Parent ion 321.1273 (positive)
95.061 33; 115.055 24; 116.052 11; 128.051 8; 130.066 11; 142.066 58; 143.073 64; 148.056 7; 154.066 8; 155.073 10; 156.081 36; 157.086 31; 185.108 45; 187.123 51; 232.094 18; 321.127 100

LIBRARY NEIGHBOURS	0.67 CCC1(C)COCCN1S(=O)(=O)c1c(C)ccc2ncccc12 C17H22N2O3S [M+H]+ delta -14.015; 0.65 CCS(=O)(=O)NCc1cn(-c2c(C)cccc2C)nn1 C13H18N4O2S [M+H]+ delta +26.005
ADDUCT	[M+H]+
CANDIDATE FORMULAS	C16H20N2O3S (+1.7 ppm), C13H18F6O2 (-3.4 ppm), C10H21N6O2PS (+5.0 ppm), C14H17FN6S (-6.0 ppm); 55 CHNOPSFCl formulas within 10 ppm
FORMULA	C16H20N2O3S
SMILES	CCN(Cc1ccc2ccccc2n1)C(=O)C(C)S(C)(=O)=O
INSTRUMENT	Bruker timsTOF Pro 2
COLLISION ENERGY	stepped 20/40/60 eV
CCS	168.1
